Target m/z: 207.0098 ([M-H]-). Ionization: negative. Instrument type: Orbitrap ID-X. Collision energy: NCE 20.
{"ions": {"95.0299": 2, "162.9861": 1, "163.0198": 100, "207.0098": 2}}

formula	C10H5FO4
fragments	163.0198 C9H4FO2-
neutral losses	CO2 (carbon dioxide) to 163.0198
rdbe	8
smiles	O=C(O)c1cc(=O)c2ccc(F)cc2o1
name	7-Fluoro-4-oxo-4H-chromene-2-carboxylic acid
